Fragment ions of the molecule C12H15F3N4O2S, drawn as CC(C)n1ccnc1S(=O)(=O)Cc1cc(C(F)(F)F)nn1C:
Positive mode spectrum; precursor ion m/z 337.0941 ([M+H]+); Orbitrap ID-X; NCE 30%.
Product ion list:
m/e | intensity | label
69.0446 | 22 | C3H5N2+
81.0446 | 8 | C4H5N2+
111.0915 | 38 | C6H11N2+
143.0414 | 4 | C6H5F2N2+
163.0476 | 100 | C6H6F3N2+
211.0790 | 32 | 
231.0853 | 39 | 
273.1322 | 6 | 
